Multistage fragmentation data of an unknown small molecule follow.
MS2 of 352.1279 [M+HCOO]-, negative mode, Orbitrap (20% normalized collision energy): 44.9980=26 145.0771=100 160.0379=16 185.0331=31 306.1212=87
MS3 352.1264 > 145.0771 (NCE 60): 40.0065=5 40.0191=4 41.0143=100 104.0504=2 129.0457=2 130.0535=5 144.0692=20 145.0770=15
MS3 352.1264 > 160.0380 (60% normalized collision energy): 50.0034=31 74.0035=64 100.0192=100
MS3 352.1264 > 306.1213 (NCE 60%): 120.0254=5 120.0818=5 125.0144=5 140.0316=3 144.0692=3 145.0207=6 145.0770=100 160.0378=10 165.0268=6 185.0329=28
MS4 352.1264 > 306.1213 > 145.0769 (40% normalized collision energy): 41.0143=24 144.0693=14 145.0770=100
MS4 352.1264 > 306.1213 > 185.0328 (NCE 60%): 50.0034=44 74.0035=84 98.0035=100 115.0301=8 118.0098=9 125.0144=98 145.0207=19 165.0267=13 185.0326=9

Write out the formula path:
C17H17F3N3O2- -(C8H8F3NO2)-> C9H9N2-
C17H17F3N3O2- -(CH2O2)-> C16H15F3N3- -(C7H6F3N)-> C9H9N2-
C17H17F3N3O2- -(CH2O2)-> C16H15F3N3- -(C8H11N)-> C8H4F3N2-
1. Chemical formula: C16H16F3N3
2. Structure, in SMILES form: Cc1cc(C)cc(NC(N)=Nc2ccccc2C(F)(F)F)c1
3. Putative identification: 1A-116
